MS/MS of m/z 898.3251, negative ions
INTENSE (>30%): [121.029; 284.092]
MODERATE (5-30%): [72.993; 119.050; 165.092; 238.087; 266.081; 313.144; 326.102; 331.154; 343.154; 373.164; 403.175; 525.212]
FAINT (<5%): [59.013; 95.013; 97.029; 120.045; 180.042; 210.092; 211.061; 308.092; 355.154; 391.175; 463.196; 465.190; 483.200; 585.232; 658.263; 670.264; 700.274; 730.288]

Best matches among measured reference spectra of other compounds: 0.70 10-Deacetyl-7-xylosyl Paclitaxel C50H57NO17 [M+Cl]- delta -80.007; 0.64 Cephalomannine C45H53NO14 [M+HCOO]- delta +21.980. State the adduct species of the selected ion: [M+HCOO]-. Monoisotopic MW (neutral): 853.3310. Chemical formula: C47H51NO14. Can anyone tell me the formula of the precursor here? C48H52NO16-. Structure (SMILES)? CC(=O)OC1C(=O)C2(C)C(O)CC3OCC3(OC(C)=O)C2C(OC(=O)c2ccccc2)C2(O)CC(OC(=O)C(O)C(NC(=O)c3ccccc3)c3ccccc3)C(C)=C1C2(C)C. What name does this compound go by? 7-Epitaxol. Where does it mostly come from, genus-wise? Taxus. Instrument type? Orbitrap ID-X. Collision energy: NCE 15/20/60 merged.
